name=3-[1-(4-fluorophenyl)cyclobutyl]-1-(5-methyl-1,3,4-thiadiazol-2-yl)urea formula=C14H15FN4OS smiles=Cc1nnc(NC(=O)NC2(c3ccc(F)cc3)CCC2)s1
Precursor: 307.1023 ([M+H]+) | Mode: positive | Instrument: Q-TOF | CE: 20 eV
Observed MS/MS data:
[116.0281] 100.0; [121.0457] 6.4; [142.0080] 3.9; [149.0765] 31.5; [159.0342] 23.0; [307.1030] 25.0
